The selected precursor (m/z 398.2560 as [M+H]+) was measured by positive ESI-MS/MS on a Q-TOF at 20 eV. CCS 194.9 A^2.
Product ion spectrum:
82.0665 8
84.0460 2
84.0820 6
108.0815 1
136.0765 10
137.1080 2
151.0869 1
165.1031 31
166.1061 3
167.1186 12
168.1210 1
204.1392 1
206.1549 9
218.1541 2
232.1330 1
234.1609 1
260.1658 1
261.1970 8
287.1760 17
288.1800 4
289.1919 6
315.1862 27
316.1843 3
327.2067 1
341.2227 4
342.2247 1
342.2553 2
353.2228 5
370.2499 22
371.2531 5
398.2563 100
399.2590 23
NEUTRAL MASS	397.2478
CANDIDATE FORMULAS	C22H31N5O2 (+2.4 ppm), C14H35N7O4S (+4.0 ppm), C17H31F4N5O (+5.7 ppm); 36 CHNOPSFCl formulas within 10 ppm
FORMULA	C22H31N5O2
FRAGMENTS	206.1549 C13H20NO+; 136.0765 C8H10NO+; 84.0820 C5H10N+; 82.0665 C5H8N+
SMILES	Cc1c(C(=O)N2CCC(OCCCc3ccccc3)C2)nnn1C1CCNCC1
